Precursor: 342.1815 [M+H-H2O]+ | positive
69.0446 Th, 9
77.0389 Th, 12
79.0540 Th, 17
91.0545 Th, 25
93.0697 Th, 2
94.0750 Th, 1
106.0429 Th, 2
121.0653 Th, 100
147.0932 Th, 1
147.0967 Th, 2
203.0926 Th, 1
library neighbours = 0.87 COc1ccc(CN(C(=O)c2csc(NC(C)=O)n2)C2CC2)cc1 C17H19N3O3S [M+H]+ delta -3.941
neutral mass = 359.1845
formula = C19H25N3O4
precursor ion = C19H24N3O3+
smiles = COc1cccc(COCC(=O)NC2CC(Cn3cccn3)CC2O)c1
name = rac-N-[(1R,2R)-2-hydroxy-4-[(1H-pyrazol-1-yl)methyl]cyclopentyl]-2-[(3-methoxyphenyl)methoxy]acetamide
instrument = Bruker timsTOF Pro 2
collision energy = 40 eV
ccs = 178.7
